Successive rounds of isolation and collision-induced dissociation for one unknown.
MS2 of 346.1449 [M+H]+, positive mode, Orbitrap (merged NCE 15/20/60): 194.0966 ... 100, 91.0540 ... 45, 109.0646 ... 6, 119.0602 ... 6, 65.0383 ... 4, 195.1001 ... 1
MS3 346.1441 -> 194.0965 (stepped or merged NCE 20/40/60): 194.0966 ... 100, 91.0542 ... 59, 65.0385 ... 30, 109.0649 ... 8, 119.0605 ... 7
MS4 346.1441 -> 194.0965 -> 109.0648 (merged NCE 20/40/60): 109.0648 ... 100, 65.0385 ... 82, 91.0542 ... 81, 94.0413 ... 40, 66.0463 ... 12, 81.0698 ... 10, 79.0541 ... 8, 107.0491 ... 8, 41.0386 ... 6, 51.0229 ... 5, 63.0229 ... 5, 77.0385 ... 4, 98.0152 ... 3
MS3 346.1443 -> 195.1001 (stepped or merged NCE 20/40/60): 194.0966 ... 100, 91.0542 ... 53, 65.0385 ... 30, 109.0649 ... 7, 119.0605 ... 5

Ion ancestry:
C22H20NO3+ -(C8H8O3)-> C14H12N+
Q: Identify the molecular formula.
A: C22H19NO3
Q: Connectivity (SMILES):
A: COC(=O)c1ccccc1OC(=Nc1ccc(C)cc1)c1ccccc1
